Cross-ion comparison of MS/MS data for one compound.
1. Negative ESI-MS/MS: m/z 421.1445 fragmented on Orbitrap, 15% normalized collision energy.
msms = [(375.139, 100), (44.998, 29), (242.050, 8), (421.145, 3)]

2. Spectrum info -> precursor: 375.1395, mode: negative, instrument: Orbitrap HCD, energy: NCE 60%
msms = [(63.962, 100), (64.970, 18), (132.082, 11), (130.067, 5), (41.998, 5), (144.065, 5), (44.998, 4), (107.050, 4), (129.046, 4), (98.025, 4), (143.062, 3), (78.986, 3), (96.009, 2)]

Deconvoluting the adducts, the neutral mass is 376.1463 from 421.1445 as [M+HCOO]-; 376.1468 from 375.1395 as [M-H]-.
Molecular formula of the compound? C19H24N2O4S
What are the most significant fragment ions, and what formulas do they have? from the [M+HCOO]- precursor, 375.139 C19H23N2O4S-; 242.050 C10H12NO4S-
Assigned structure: O=C(NCC(=O)N1CCCc2ccccc21)C1CC12CCS(=O)(=O)CC2
